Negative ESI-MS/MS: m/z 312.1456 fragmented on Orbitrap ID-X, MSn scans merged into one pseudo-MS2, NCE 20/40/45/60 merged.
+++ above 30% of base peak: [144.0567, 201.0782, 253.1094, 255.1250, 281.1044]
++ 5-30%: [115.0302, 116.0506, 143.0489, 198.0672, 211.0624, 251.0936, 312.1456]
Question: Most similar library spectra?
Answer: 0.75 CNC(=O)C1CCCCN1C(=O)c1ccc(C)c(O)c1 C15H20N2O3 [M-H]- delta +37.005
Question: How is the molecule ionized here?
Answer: [M-H]-
Question: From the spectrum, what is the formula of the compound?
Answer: C16H19N5O2
Question: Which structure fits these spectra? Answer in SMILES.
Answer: c1c(C(=O)N2CCCCC2C(=O)NC)cccc1-c1ncn[nH]1
